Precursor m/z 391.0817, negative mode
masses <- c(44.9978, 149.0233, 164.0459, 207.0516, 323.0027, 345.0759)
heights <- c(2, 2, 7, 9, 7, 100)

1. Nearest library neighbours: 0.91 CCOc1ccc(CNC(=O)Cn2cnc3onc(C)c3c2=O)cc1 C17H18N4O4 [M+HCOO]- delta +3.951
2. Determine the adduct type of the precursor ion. [M+HCOO]-
3. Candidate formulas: C16H15ClN4O3 (+0.7 ppm), C15H7FN10 (-1.2 ppm), C9H15ClN10OS (-1.3 ppm), C13H15F5O5 (-1.4 ppm), C16H14F4O4 (+2.0 ppm); 53 CHNOPSFCl formulas within 5 ppm
4. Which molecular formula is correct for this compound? C16H15ClN4O3
5. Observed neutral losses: CH2O2 (formic acid from the adduct) to 345.0759
6. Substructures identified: amide; benzene ring; pyrimidine; aryl chloride
7. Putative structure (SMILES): Cc1noc2ncn(CC(=O)NCCc3ccccc3Cl)c(=O)c12
8. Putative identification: N-[2-(2-CHLOROPHENYL)ETHYL]-2-{3-METHYL-4-OXO-4H,5H-[1,2]OXAZOLO[5,4-D]PYRIMIDIN-5-YL}ACETAMIDE
9. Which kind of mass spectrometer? Orbitrap ID-X
10. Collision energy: 20% (normalized)
